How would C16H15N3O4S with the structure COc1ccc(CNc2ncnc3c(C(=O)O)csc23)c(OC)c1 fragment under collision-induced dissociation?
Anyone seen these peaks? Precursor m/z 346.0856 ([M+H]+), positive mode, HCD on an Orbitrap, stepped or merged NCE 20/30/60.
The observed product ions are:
151.0753 100 C9H11O2+
121.0647 43 C8H9O+
91.0540 10 C7H7+
139.0753 8 C8H11O2+
346.0854 8 C16H16N3O4S+
149.0710 3
